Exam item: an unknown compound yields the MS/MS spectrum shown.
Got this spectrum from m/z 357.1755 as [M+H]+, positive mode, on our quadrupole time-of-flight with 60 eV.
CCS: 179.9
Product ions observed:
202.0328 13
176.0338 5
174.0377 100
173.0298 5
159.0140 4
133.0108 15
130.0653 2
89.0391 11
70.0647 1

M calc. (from [M+H]+): 357.1755 - 1.0073 = 356.1682 Da
Mass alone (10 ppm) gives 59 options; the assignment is C19H24N4OS, error +3.2 ppm, RDBE 10.
So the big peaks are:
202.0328 C11H8NOS+, loss of C8H17N3
174.0377 C10H8NS+, loss of C9H17N3O
173.0298 C10H7NS+, loss of C9H18N3O
159.0140 C9H5NS+, loss of C10H20N3O
89.0391 C7H5+, loss of C12H20N4OS
Substructures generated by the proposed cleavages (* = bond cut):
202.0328 *C(=O)c1cccc(-c2csc(C)n2)c1
174.0377 *c1cccc(-c2csc(C)n2)c1
173.0298 *c1cccc(-c2csc(C)n2)c1
159.0140 *c1cccc(-c2csc(*)n2)c1
These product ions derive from s1cc(-c2cccc(C(=O)N3CCN(C4CCNC4)CC3)c2)nc1C, molecular formula C19H24N4OS.
